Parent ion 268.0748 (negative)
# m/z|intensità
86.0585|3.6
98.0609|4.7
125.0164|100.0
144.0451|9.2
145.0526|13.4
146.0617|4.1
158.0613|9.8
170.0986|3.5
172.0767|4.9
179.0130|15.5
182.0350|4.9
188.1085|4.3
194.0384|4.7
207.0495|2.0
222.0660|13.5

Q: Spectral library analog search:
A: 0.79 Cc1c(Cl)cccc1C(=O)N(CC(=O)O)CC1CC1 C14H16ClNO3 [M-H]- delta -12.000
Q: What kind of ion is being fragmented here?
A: [M-H]-
Q: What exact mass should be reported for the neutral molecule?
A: 269.0819
Q: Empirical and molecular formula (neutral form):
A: C13H16ClNO3
Q: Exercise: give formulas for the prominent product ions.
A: 158.0613 C10H8NO-; 145.0526 C9H7NO-; 125.0164 C7H6Cl-
Q: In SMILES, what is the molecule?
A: CCC(C(=O)O)N(C)C(=O)c1cccc(Cl)c1C
Q: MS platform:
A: Bruker timsTOF Pro 2
Q: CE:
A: 40 eV
Q: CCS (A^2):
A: 161.7
